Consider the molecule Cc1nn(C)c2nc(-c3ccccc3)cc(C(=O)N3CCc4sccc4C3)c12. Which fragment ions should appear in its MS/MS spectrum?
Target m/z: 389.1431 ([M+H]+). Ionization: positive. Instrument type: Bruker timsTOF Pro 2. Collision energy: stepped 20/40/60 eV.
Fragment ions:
• 180.0817:6
• 208.0878:8 "C13H10N3+"
• 222.1036:17 "C14H12N3+"
• 223.1111:29
• 224.1191:41 "C14H14N3+"
• 250.0987:8 "C15H12N3O+"
• 279.1252:26 "C16H15N4O+"
• 389.1454:100 "C22H21N4OS+"
CCS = 195.9
